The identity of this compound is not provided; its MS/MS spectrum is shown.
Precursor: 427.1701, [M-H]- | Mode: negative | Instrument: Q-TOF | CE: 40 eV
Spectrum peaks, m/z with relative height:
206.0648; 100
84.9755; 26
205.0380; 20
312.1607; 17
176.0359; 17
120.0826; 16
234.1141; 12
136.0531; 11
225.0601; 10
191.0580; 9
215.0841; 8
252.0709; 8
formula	C23H28N2O4S
smiles	COc1cc(C(=O)N2CSCC2C(=O)Nc2ccc(C)c(C)c2)ccc1OC(C)C
